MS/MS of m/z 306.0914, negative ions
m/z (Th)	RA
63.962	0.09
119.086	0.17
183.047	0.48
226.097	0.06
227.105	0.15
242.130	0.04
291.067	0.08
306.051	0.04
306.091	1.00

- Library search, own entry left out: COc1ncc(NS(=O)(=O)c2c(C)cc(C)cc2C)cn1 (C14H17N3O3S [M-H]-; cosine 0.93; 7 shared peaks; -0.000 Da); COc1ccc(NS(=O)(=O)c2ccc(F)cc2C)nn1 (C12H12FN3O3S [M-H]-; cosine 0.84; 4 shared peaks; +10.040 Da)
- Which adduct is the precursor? [M-H]-
- Write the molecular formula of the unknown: C14H17N3O3S
- Proposed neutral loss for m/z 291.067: CH3
- Resolved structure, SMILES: O=S(=O)(NCc1ccc(-c2ccco2)nc1)N1CCCC1
- Which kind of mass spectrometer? Orbitrap ID-X
- Energy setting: stepped or merged NCE 20/45/60
